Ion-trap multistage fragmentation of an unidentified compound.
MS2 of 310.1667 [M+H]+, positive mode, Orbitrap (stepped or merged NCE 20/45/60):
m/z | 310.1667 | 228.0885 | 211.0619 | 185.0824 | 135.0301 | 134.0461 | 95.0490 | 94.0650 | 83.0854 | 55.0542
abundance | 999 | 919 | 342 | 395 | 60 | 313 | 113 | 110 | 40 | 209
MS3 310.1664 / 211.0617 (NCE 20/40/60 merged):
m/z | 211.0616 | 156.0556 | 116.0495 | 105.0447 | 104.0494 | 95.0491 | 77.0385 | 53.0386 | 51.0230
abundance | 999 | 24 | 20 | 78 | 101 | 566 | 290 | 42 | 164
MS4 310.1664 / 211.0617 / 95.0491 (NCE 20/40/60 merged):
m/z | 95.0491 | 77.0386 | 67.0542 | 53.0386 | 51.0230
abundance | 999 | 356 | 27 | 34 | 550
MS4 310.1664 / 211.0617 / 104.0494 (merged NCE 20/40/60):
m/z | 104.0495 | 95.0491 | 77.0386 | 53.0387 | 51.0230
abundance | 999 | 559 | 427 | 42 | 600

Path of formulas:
C17H20N5O+, minus C6H13N gives C11H7N4O+, minus C5N4 gives C6H7O+
formula	C17H19N5O
smiles	c1ccc(Oc2nc(NC3CCCCC3)c3[nH]cnc3n2)cc1
